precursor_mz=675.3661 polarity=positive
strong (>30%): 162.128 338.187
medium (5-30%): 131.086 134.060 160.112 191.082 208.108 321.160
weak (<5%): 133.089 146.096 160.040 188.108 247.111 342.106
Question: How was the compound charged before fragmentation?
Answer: [2M+H]+
Question: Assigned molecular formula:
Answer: C20H23N3O2
Question: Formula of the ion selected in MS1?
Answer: C40H47N6O4+
Question: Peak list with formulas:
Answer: 338.187 C20H24N3O2+; 321.160 C20H21N2O2+; 208.108 C10H14N3O2+; 191.082 C10H11N2O2+; 162.128 C11H16N+
Question: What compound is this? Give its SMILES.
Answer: CN(CC1(c2ccccc2)CC1)C(=O)NCc1cccc(C(N)=O)c1
Question: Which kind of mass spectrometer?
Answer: Bruker timsTOF Pro 2
Question: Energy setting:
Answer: 20/40/60 eV combined
Question: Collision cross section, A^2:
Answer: 253.1
